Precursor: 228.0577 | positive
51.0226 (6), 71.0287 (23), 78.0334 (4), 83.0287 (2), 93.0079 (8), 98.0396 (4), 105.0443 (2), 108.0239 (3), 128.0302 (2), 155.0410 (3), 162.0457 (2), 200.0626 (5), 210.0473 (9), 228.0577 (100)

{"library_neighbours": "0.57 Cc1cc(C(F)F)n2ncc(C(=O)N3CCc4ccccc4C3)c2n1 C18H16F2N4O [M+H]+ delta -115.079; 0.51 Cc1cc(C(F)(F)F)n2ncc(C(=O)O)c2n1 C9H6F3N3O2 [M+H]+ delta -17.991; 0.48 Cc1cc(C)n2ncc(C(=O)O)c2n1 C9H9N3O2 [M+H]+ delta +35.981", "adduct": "[M+H]+", "neutral_mass": "227.0506", "candidate_formulas": "C9H7F2N3O2 (-0.9 ppm), C10H11FNO2P (-3.2 ppm), C12H6FN3O (+4.1 ppm), C5H14N3O3PS (+4.7 ppm); 7 CHNOPSFCl formulas within 5 ppm", "formula": "C9H7F2N3O2", "smiles": "Cc1cc(C(F)F)n2ncc(C(=O)O)c2n1", "instrument": "Orbitrap ID-X", "collision_energy": "stepped or merged NCE 20/60"}
